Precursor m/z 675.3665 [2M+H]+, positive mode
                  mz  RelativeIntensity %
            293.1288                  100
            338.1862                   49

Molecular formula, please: C20H23N3O2. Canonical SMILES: Cc1ccc(C(=O)N(C)C)cc1NC1CCN(c2ccccc2)C1=O. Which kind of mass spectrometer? Bruker timsTOF Pro 2. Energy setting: 40 eV. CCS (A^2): 250.3.
